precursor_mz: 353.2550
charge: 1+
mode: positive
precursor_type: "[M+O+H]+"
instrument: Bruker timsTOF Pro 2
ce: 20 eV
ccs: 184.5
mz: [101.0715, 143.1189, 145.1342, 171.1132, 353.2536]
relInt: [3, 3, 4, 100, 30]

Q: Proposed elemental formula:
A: C18H32N4O2
Q: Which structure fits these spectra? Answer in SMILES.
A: O=C(NCCCN1CCCC1)NC1CC(=O)N(C2CCCCC2)C1
